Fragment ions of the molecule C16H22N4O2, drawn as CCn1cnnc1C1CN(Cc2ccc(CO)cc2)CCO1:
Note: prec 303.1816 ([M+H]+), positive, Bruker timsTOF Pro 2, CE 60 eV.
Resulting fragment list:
INTENSE: 77.0389 [C6H5+],91.0550 [C7H7+] | MODERATE: 70.0399 [C2H4N3+],79.0548 [C6H7+],93.0706 [C7H9+],98.0716 [C4H8N3+],121.0666 [C8H9O+] | FAINT: 103.0547 [C8H7+]
CCS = 172.5
